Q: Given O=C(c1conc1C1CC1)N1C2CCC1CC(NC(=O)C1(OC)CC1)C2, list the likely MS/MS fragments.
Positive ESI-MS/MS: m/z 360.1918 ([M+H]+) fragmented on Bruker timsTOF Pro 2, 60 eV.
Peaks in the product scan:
+++, above 30% of base peak: [68.0136; 77.0391; 91.0551; 108.0451; 110.0975]
++, 5-30%: [71.0498; 80.0500; 82.0657; 93.0707; 136.0401]
+, below 5%: [96.0084; 106.0669]
CCS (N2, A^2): 190.4
